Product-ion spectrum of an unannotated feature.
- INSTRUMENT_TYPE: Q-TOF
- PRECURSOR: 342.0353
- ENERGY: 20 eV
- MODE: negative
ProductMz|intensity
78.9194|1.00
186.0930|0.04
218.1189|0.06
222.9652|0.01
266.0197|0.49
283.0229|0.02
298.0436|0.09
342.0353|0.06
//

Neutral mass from [M-H]-: 342.0353 + 1.0073 = 343.0426 Da.
Allowing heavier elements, C14H18BrNO4 fits at +1.9 ppm (RDBE 6).
My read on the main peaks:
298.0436 C13H17BrNO2-, loss of carbon dioxide (CO2)
266.0197 C12H13BrNO-, loss of C2H4O3
218.1189 C13H16NO2-, loss of CHBrO2
186.0930 C12H12NO-, loss of C2H5BrO3
78.9194 Br-, loss of C14H17NO4; bromide
Output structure COc1cc(Br)ccc1C(C)NC(=O)C(C)(C)C(=O)O, formula C14H18BrNO4.
